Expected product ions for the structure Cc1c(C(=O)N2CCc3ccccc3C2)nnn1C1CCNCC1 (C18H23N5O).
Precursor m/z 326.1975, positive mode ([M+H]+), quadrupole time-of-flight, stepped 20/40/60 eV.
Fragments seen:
(80.0509,5.8)
(82.0662,100.0) "C5H8N+"
(84.0459,18.1) "C4H6NO+"
(84.0821,59.8) "C5H10N+"
(86.0614,7.9) "C4H8NO+"
(108.0817,6.5)
(132.0816,32.8) "C9H10N+"
(136.0766,27.6)
(138.0920,11.1)
(142.0664,8.5) "C10H8N+"
(146.0974,8.9)
(165.1031,16.7)
(167.1186,53.4)
(172.1134,6.1)
(189.1388,5.8)
(215.1184,19.4)
(243.1246,48.3) "C13H15N4O+"
(243.1504,7.0)
(298.1919,17.9)
(326.1980,86.9) "C18H24N5O+"
